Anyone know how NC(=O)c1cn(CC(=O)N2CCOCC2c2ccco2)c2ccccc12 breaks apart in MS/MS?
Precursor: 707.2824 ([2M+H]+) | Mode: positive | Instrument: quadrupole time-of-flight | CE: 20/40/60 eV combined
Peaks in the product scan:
MZ: 354.1455,337.1187,311.1391,286.1186,244.1093,243.1132,227.0824,201.1028,173.0718,130.0657
height: 100,10,5,3,9,6,12,34,5,9
Ion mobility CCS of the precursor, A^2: 257.4
